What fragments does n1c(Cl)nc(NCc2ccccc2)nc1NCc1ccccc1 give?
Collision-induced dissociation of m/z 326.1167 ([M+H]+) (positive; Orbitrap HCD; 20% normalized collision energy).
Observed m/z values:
91.0538=0.19 (C7H7+)
106.0647=0.02 (C7H8N+)
248.0697=0.04 (C11H11ClN5+)
326.1168=1.00 (C17H17ClN5+)
